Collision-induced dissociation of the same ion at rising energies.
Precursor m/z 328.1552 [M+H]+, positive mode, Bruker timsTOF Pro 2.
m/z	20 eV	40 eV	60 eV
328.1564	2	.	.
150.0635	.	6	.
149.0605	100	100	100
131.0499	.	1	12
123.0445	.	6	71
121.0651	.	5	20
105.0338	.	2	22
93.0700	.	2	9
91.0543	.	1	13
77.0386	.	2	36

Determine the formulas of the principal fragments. 149.0605 C9H9O2+, 131.0499 C9H7O+, 123.0445 C7H7O2+, 121.0651 C8H9O+, 105.0338 C7H5O+, 91.0543 C7H7+, 77.0386 C6H5+. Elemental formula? C19H21NO4. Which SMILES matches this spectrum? COC(=O)c1cccc(CN(C)Cc2ccc3c(c2)OCCO3)c1.
